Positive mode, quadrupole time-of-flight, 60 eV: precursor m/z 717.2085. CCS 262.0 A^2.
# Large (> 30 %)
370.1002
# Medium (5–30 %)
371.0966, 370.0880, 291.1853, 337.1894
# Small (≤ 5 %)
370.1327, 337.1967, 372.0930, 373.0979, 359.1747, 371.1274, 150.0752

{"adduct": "[2M+Na]+", "formula": "C17H18FN3O2S"}
